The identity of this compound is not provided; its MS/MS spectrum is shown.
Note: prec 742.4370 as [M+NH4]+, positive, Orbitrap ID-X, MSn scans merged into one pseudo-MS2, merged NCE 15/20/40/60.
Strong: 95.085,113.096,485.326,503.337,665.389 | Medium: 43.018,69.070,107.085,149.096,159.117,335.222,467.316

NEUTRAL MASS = 724.4034
PRECURSOR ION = C38H64NO13+
FRAGMENTS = 665.389 C36H57O11+; 503.337 C30H47O6+; 485.326 C30H45O5+; 113.096 C7H13O+; 95.085 C7H11+
DIAGNOSTIC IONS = 69.070 = prenyl cation
FORMULA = C38H60O13
RDBE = 9
CLASS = Steroidal glycosides
GROUPS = ester, ketone, alcohol, glycoside, steroid-type tetracycle
SMILES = CC(=O)OC(C)(C)CCC(=O)C(C)(O)C1C(O)CC2(C)C3CC=C4C(CC(O)C(OC5OC(CO)C(O)C(O)C5O)C4(C)C)C3(C)C(=O)CC12C
